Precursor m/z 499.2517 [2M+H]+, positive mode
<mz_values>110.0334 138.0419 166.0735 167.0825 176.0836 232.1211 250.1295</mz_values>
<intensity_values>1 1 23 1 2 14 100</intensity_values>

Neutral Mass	249.1226
Formula	C11H15N5O2
Fragments	250.1295 C11H16N5O2+; 232.1211 C11H14N5O+; 166.0735 C6H8N5O+
Smiles	C(C)n1nnc2c(=O)n(CC3(O)CCC3)cnc21
Instrument	Bruker timsTOF Pro 2
Collision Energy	40 eV
